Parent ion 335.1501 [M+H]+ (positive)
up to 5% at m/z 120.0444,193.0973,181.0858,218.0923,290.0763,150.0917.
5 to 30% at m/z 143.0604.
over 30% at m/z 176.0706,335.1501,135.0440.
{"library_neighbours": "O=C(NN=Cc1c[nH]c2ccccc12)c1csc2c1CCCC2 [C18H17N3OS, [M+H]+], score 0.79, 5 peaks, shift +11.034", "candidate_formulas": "C19H18N4O2 (-0.5 ppm), C13H25F3O4S (+0.8 ppm), C14H21F3N4S (-3.2 ppm); 29 CHNOPSFCl formulas within 5 ppm", "formula": "C19H18N4O2", "groups": "amide; benzene ring; indole", "smiles": "N(C(=O)CC)c1ccc(C(=O)NN=Cc2c[nH]c3ccccc23)cc1", "instrument": "Orbitrap ID-X", "collision_energy": "20% (normalized)"}
